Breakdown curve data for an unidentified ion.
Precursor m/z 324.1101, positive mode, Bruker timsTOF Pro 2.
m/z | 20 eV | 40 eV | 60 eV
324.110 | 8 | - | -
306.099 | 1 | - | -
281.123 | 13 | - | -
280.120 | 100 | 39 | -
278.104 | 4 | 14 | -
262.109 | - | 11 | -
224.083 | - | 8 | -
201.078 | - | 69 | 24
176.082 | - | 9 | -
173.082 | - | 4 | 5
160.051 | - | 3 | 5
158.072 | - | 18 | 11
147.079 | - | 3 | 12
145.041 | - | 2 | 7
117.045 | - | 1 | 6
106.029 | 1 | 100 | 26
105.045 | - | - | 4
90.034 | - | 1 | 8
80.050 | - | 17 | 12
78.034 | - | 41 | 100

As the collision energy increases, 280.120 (C15H14N5O+) gives way to 78.034 (C5H4N+) as the dominant ion.
{"adduct": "[M+H]+", "fragments": "280.120 C15H14N5O+, 278.104 C15H12N5O+, 262.109 C15H12N5+, 201.078 C10H9N4O+, 158.072 C9H8N3+, 106.029 C6H4NO+, 80.050 C5H6N+, 78.034 C5H4N+", "formula": "C16H13N5O3", "smiles": "Cc1nc(-c2cccc(NC(=O)c3ccc(C(=O)O)nc3)c2)n[nH]1"}
